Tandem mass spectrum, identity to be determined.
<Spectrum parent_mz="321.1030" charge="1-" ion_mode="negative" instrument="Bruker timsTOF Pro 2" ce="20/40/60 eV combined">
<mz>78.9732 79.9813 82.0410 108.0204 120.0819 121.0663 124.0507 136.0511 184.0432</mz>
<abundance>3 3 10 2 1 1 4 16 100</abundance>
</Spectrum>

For [M-H]- the neutral molecule weighs 321.1030 + 1.0073 = 322.1103.
Mass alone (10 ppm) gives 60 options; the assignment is C14H18N4O3S, error +1.0 ppm, RDBE 8.
Formulas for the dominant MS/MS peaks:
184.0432 C8H10NO2S-, loss of C6H7N3O
136.0511 C6H6N3O-, loss of C8H11NO2S
124.0507 C5H6N3O-, loss of C9H11NO2S
82.0410 C3H4N3-, loss of C11H13NO3S
78.9732 HNO2S-, loss of C14H16N3O
Fragments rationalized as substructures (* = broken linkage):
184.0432 *NS(=O)(=O)c1ccccc1CC
136.0511 *CCC(=O)Nc1ncc[nH]1
124.0507 *CC(=O)Nc1ncc[nH]1
82.0410 *Nc1ncc[nH]1
ID: CCc1ccccc1S(=O)(=O)NCCC(=O)Nc1ncc[nH]1  FORMULA: C14H18N4O3S
